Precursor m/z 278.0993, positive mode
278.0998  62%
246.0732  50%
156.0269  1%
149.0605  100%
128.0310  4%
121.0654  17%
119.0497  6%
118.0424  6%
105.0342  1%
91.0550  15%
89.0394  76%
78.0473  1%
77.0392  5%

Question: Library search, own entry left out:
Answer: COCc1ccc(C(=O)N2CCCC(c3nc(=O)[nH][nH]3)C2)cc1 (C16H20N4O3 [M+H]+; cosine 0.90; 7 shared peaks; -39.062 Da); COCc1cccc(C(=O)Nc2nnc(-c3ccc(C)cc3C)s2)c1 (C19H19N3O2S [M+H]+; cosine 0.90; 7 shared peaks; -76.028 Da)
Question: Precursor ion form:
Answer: [M+H]+
Question: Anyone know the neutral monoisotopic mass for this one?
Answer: 277.0914
Question: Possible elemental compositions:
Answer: C15H13F2NO2 (+2.1 ppm), C9H15N3O7 (+3.7 ppm), C15H16FNOS (-5.9 ppm), C9H15F4NO4 (-6.1 ppm); 25 CHNOPSFCl formulas within 10 ppm
Question: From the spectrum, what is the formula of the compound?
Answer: C15H13F2NO2
Question: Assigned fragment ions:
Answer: 246.0732 C14H10F2NO+; 149.0605 C9H9O2+; 128.0310 C6H4F2N+; 121.0654 C8H9O+
Question: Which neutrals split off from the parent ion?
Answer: CH4O (methanol) to 246.0732
Question: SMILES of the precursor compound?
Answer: COCc1cccc(C(=O)Nc2ccc(F)c(F)c2)c1
Question: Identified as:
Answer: N-(3,4-difluorophenyl)-3-(methoxymethyl)benzamide
Question: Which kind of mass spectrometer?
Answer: Bruker timsTOF Pro 2
Question: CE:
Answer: stepped 20/40/60 eV
